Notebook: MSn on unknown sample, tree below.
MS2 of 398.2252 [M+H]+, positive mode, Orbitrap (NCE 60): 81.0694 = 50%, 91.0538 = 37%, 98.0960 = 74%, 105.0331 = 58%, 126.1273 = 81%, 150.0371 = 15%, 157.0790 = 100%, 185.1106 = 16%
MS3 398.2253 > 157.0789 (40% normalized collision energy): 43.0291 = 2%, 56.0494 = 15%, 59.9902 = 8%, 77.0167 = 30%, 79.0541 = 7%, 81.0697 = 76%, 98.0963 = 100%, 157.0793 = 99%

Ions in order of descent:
C23H32N3OS+ -(C16H19NO)-> C7H13N2S+
formula	C23H31N3OS
smiles	CN(C)C1CCCCC1NC(=S)NC(c1ccccc1)C(O)c1ccccc1
